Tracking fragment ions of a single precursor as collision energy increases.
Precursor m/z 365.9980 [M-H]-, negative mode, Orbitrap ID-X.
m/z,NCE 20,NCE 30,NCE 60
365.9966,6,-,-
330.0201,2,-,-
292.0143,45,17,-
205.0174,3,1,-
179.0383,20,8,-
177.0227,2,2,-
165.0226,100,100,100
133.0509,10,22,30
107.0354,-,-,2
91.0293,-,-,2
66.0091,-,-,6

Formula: C14H11Cl2N5OS
Smiles: n1ncn2c(SCC(=O)Nc3c(Cl)cccc3Cl)cc(C)nc12
